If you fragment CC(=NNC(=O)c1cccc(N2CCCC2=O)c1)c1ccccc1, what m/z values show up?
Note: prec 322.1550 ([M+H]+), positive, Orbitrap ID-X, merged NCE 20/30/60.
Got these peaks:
  [51.0228, 3]
  [53.0384, 6]
  [77.0383, 8]
  [95.0488, 54]
  [105.0444, 21]
  [118.0649, 100]
  [160.0754, 8]
  [178.0861, 4]
  [188.0704, 29]
  [322.1545, 85]
